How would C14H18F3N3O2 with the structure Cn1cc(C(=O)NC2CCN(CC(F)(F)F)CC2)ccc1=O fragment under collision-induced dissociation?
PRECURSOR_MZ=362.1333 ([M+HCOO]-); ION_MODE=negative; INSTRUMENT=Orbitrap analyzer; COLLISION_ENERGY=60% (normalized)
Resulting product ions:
Mz 41.9981; RelativeIntensity 7.1; annotation CNO-
Mz 44.9977; RelativeIntensity 100.0
Mz 107.0372; RelativeIntensity 3.7; annotation C6H5NO-
Mz 108.0450; RelativeIntensity 40.0; annotation C6H6NO-
Mz 126.0555; RelativeIntensity 3.8
Mz 228.0773; RelativeIntensity 2.4
Mz 296.1211; RelativeIntensity 3.2; annotation C14H16F2N3O2-
